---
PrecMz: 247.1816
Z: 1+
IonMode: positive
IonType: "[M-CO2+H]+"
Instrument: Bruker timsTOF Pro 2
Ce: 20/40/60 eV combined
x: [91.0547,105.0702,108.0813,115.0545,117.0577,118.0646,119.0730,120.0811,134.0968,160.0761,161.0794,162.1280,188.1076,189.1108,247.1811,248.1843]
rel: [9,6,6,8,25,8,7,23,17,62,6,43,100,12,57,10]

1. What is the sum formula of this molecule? C16H22N2O3
2. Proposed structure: C1Nc2ccccc2C1CC(=O)NC(CC(C)C)C(=O)O
